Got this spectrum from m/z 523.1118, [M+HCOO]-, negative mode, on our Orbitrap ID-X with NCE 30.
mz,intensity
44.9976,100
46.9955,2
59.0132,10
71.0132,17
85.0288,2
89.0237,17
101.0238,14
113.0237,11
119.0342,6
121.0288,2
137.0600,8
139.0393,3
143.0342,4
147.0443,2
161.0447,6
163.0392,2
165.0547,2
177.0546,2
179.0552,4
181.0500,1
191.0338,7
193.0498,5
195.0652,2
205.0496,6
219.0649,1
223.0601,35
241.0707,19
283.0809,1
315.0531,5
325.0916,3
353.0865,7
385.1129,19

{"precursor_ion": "C20H27O14S-", "formula": "C19H26O12S", "class": "Lipids and lipid-like molecules > Prenol lipids", "np_class": "Terpenoids > Monoterpenoids > Iridoids monoterpenoids", "groups": "ester; alcohol; methoxy; thioether; glycoside", "name": "Paederosidic acid methyl ester", "smiles": "COC(=O)C1=COC(OC2OC(CO)C(O)C(O)C2O)C2C(COC(=O)SC)=CC(O)C12"}
